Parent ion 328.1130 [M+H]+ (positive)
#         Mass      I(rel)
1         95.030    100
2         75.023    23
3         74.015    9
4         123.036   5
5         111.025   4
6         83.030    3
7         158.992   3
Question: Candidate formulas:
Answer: C14H18FN3O3S (+1.3 ppm), C13H17N3O7 (-2.8 ppm), C14H18F5NS (-7.0 ppm); 56 CHNOPSFCl formulas within 10 ppm
Question: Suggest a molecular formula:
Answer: C14H18FN3O3S
Question: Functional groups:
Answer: sulfonamide; benzene ring; aryl fluoride
Question: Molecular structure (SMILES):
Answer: CCCc1nc(CN(CC)S(=O)(=O)c2ccccc2F)no1
Question: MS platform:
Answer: Bruker timsTOF Pro 2
Question: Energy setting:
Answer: 60 eV
Question: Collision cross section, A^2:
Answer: 168.0
